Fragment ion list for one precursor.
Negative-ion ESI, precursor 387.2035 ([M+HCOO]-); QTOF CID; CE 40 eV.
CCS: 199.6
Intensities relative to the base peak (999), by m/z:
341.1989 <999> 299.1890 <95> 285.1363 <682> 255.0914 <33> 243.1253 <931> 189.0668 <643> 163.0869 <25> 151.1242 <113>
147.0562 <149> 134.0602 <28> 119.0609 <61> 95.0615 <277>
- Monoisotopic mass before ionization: 342.2056
- Which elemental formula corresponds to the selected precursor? C20H27N4O4-
- What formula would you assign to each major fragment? 341.1989 C19H25N4O2-; 299.1890 C17H23N4O-; 285.1363 C15H17N4O2-; 243.1253 C13H15N4O-; 189.0668 C10H9N2O2-; 151.1242 C9H15N2-; 147.0562 C8H7N2O-; 95.0615 C5H7N2-
- So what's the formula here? C19H26N4O2
- IHD? 9
- Output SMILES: c1ccc(NC(C)=O)cc1CNC(=O)c1cnn(C(C)(C)C)c1CC
